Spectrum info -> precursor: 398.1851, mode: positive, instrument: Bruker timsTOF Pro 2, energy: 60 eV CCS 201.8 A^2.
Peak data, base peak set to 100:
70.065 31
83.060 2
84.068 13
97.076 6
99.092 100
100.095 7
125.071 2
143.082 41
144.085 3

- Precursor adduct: [M+H]+
- Which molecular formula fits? C19H28ClN3O4
- Top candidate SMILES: CC(C)(C)OC(=O)N1CCN(CC(=O)NCCOc2ccc(Cl)cc2)CC1
